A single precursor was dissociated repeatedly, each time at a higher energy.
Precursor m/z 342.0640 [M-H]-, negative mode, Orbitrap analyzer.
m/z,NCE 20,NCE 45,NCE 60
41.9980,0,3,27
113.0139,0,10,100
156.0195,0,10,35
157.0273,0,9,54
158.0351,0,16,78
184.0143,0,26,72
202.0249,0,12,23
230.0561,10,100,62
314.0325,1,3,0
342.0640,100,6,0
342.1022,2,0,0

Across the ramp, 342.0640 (C17H13ClN3O3-) is the base peak at the low end and 113.0139 (C7HN2-) at the high end.
Which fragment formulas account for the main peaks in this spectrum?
230.0561 C11H8N3O3-, 202.0249 C9H4N3O3-, 184.0143 C9H2N3O2-, 158.0351 C8H4N3O-, 157.0273 C8H3N3O-, 156.0195 C8H2N3O-, 113.0139 C7HN2-, 41.9980 CNO-
Molecular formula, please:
C17H14ClN3O3
Structural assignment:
CCOC(=O)c1cnn2ccc(NC(=O)c3ccccc3Cl)cc12
